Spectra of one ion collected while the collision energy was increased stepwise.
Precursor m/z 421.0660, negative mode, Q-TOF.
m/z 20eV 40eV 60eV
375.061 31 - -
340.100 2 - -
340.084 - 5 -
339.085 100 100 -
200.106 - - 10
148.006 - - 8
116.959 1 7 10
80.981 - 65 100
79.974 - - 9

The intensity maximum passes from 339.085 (C15H19N2O3S2-) at low energy to 80.981 (C4HS-) at high energy.
Give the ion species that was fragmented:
[M+HCOO]-
Formula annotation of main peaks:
375.061 C15H20ClN2O3S2-; 339.085 C15H19N2O3S2-; 80.981 C4HS-
Which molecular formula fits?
C15H21ClN2O3S2
Q: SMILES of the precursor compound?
O=C(CN(C)S(=O)(=O)c1ccc(Cl)s1)NCCC1=CCCCC1
